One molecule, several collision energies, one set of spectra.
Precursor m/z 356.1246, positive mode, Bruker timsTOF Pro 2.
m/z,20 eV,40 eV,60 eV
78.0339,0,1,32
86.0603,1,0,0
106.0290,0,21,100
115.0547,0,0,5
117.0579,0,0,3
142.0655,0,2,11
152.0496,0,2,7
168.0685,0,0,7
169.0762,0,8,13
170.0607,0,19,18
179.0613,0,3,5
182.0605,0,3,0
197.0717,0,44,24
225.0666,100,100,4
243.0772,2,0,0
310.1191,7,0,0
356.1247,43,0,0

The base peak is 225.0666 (C13H9N2O2+) when the collision energy is low and 106.0290 (C6H4NO+) when it is high.
Adduct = [M+H]+
Fragments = 225.0666 C13H9N2O2+, 197.0717 C12H9N2O+, 170.0607 C11H8NO+, 169.0762 C11H9N2+, 142.0655 C10H8N+, 106.0290 C6H4NO+, 78.0339 C5H4N+
Formula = C18H17N3O5
Smiles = c1cc(NC(=O)c2cccnc2)cc(C(=O)N2CCOC(C(=O)O)C2)c1
Name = 4-[3-(pyridine-3-amido)benzoyl]morpholine-2-carboxylic acid
